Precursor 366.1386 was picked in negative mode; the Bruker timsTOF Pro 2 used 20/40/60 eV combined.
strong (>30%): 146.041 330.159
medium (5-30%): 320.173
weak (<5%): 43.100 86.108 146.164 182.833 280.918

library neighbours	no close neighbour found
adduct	[M+Cl]-
candidate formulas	C18H22FN3O2 (-1.2 ppm), C13H25F4N3S (-4.0 ppm), C15H23F2N3O3 (-4.7 ppm), C14H26N3O4P (+9.4 ppm); 35 CHNOPSFCl formulas within 10 ppm
formula	C18H22FN3O2
precursor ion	C18H22ClFN3O2-
smiles	COCCN1CCC(NC(=O)c2cnc3c(F)cccc3c2)CC1
